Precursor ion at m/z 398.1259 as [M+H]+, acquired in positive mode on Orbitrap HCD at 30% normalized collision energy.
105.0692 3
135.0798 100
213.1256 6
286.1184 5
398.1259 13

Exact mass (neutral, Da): 397.1193
Formula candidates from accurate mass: C11H18ClF2N9O3 (-0.7 ppm), C21H20ClN3O3 (-1.8 ppm), C10H24FN3O10S (+5.0 ppm); 74 CHNOPSFCl formulas within 5 ppm
Molecular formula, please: C21H20ClN3O3
Major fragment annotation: 286.1184 C15H16N3O3+, 213.1256 C13H15N3+, 135.0798 C9H11O+
Suggested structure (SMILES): COc1ccc(CCN2CC3=C(C2=O)C(c2ccccc2Cl)NC(=O)N3)cc1
